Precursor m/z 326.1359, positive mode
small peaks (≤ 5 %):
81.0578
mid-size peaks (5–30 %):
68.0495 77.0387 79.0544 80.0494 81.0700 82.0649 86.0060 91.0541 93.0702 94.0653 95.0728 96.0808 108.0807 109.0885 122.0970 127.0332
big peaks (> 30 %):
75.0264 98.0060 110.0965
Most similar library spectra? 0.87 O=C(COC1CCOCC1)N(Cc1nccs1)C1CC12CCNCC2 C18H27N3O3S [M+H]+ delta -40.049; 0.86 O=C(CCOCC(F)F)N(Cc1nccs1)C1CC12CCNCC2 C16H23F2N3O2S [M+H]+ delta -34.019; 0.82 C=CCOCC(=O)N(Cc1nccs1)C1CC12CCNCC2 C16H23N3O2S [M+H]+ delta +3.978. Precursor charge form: [M+H]+. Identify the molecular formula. C15H23N3OS2. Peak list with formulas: 110.0965 C7H12N+; 98.0060 C4H4NS+; 75.0264 C3H7S+. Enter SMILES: CSCCC(=O)N(Cc1nccs1)C1CC12CCNCC2. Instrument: Bruker timsTOF Pro 2. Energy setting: 60 eV. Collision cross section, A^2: 171.2.
